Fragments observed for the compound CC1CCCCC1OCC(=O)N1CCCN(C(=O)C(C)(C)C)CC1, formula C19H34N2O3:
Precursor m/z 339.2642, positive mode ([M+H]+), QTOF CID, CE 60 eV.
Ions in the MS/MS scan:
69.0689;5%(C5H9+) 70.0645;5%(C4H8N+) 73.0758;5% 82.0648;3%(C5H8N+) 84.0808;14%(C5H10N+) 86.0600;2%(C4H8NO+) 88.0389;44%(C3H6NO2+) 97.1012;16%(C7H13+) 98.0846;4%(C5H10N2+) 99.0916;13%(C5H11N2+) 101.1074;80%(C5H13N2+) 102.0550;10%(C4H8NO2+) 111.0929;3%(C6H11N2+) 113.0717;4% 114.0551;4%(C5H8NO2+) 116.0707;100%(C5H10NO2+) 141.1022;9%(C7H13N2O+) 142.0857;11%(C7H12NO2+) 159.1132;30%(C7H15N2O2+)
CCS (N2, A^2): 182.0
